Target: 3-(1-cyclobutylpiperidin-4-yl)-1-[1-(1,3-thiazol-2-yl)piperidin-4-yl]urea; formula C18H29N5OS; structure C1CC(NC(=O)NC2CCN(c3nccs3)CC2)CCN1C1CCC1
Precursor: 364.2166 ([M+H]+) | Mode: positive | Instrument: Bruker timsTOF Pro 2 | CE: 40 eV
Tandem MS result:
| Peak m/z | Rel. Int. | Annotation |
| :-: | :-: | :-: |
| 84.081 | 60 | C5H10N+ |
| 110.097 | 51 | C7H12N+ |
| 113.017 | 85 | C4H5N2S+ |
| 127.087 | 150 | C6H11N2O+ |
| 138.129 | 254 | C9H16N+ |
| 139.087 | 142 | C7H11N2O+ |
| 167.063 | 178 | C8H11N2S+ |
| 181.134 | 999 | C10H17N2O+ |
| 184.092 | 63 | C8H14N3S+ |
| 210.070 | 147 | C9H12N3OS+ |
CCS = 193.2
